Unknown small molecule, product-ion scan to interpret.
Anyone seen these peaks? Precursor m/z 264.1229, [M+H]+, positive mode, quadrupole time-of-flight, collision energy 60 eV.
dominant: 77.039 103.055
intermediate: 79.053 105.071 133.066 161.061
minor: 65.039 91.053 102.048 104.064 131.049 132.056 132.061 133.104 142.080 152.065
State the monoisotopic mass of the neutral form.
263.1158
What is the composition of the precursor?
C14H18NO4+
Interpreted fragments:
133.066 C9H9O+; 103.055 C8H7+; 77.039 C6H5+
Name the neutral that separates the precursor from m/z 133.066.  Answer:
C5H9NO3
Do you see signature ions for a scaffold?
77.039 = phenyl
Suggest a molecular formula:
C14H17NO4
Structure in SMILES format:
CC(CNC(=O)c1ccc2c(c1)CCOC2)C(=O)O
Identify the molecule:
3-[(3,4-dihydro-1H-2-benzopyran-6-yl)formamido]-2-methylpropanoic acid
